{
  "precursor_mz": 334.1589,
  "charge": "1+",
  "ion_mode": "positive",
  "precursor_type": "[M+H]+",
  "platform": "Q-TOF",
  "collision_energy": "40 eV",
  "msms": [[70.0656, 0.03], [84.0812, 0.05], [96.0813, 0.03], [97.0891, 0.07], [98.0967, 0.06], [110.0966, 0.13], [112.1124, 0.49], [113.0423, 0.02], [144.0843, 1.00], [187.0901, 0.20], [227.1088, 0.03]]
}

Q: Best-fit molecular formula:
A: C17H23N3O2S
Q: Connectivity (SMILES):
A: Cc1ccc(OCc2nnc(SCC3CCCN(C)C3)o2)cc1
